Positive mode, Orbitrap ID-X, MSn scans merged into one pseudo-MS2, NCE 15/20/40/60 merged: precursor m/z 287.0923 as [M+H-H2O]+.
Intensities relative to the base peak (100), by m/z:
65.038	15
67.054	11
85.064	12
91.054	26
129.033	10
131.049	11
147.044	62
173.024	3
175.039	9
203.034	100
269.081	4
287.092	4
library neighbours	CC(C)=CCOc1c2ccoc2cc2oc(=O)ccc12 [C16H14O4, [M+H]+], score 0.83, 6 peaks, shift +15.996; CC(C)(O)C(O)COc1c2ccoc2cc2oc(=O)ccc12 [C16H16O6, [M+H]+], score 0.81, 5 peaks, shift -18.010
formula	C16H16O6
class	Phenylpropanoids and polyketides > Coumarins and derivatives > Furanocoumarins
np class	Shikimates and Phenylpropanoids / Coumarins
smiles	CC(C)(O)C(O)COc1c2occc2cc2ccc(=O)oc12
name	Heraclenol
